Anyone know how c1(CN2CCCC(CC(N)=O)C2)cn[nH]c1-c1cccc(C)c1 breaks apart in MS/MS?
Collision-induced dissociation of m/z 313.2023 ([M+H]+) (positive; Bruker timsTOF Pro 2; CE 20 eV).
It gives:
mz | int | ion
126.0918 | 6 | C7H12NO+
143.1186 | 100 | C7H15N2O+
171.0924 | 64 | C11H11N2+
313.2029 | 6 | C18H25N4O+
CCS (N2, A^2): 173.7
